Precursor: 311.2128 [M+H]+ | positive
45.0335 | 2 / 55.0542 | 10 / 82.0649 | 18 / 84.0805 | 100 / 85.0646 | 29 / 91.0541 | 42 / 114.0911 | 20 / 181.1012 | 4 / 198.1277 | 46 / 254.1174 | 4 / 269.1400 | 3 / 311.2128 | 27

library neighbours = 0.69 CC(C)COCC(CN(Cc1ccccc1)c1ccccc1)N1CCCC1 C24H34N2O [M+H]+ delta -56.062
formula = C20H26N2O
precursor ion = C20H27N2O+
smiles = COC1CNCCC1N(Cc1ccccc1)Cc1ccccc1
instrument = Orbitrap ID-X
collision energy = NCE 20/30/60 merged
